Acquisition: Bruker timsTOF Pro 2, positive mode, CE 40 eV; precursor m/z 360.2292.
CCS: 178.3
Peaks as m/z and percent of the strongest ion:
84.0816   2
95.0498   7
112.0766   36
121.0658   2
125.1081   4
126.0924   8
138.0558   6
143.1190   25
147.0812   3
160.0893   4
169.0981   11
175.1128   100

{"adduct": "[M+H]+", "formula": "C20H29N3O3", "smiles": "CNC(=O)C1CCCC1NC(=O)NCC1CCCc2cc(OC)ccc21"}
